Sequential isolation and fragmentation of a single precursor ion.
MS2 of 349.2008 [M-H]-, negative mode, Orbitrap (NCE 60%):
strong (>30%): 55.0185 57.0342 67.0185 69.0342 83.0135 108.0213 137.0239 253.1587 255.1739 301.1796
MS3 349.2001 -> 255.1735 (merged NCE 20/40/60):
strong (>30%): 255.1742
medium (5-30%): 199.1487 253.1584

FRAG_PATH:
C20H29O5- -(C2H6O4)-> C18H23O-
Best-fit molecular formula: C20H30O5
npclassifier: Terpenoids / Diterpenoids / Labdane diterpenoids
Inferred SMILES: C=C1CCC2C(C)(CO)C(O)CCC2(C)C1CC(O)C1=CCOC1=O
Family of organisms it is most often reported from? Acanthaceae
